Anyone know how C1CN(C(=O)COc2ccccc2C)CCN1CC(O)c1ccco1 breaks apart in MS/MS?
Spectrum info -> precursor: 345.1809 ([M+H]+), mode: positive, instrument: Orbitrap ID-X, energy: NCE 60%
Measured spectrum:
Mz = [56.0491, 68.0491, 70.0648, 82.0409, 91.0539, 95.0487, 97.0756, 106.0648, 112.0753, 121.0643, 122.0598, 136.0755, 139.0861, 148.0753, 177.1022, 178.1101];
intensity = [79, 152, 146, 136, 145, 79, 1000, 160, 314, 161, 139, 163, 188, 161, 77, 93];
